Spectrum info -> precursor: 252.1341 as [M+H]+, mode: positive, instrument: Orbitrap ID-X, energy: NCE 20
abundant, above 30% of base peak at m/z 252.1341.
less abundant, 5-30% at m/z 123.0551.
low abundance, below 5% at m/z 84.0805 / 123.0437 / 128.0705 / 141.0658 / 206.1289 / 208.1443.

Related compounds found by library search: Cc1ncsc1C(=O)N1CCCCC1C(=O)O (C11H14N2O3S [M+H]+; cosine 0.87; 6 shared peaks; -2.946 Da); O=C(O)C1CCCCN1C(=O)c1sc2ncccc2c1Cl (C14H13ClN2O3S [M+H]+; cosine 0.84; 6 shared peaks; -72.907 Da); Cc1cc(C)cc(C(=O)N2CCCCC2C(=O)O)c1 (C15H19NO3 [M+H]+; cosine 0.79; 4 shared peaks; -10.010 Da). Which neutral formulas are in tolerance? C10H19F2N3S (+0.2 ppm), C12H17N3O3 (-0.7 ppm), C7H18ClN7O (+2.7 ppm). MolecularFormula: C12H17N3O3. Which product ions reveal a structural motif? 84.0805 = tetrahydropyridinium (piperidine type). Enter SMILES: Cc1cc(C(=O)N2CCCCC2C(=O)O)n(C)n1.
